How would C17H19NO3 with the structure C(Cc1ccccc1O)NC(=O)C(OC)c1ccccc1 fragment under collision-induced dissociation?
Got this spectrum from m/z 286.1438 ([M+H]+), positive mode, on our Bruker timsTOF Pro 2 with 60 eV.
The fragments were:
mass = [77.039,79.055,89.040,91.055,93.070,102.047,103.055,106.065,119.050,121.065]
y = [1000,169,21,953,199,52,746,178,26,264]
ion = ["C6H5+","C6H7+","C7H5+","C7H7+","C7H9+","C8H6+","C8H7+","C7H8N+","C8H7O+","C8H9O+"]
